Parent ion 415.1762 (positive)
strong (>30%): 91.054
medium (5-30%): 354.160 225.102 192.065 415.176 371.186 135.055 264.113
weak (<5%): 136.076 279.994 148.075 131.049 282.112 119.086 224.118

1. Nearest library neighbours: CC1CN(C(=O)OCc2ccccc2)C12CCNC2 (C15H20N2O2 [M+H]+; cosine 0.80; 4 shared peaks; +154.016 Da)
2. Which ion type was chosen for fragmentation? [M+H]+
3. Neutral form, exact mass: 414.1692
4. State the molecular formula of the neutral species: C24H22N4O3
5. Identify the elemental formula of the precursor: C24H23N4O3+
6. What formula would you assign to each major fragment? 371.186 C23H23N4O+; 264.113 C16H14N3O+; 192.065 C10H10NO3+; 136.076 C8H10NO+; 91.054 C7H7+
7. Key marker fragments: 91.054 = benzyl/tropylium
8. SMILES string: c1cccc(COC(=O)NC(C)c2ccc(C(=O)Nc3ccnc4[nH]ccc34)cc2)c1
9. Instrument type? Orbitrap ID-X
10. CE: NCE 30%
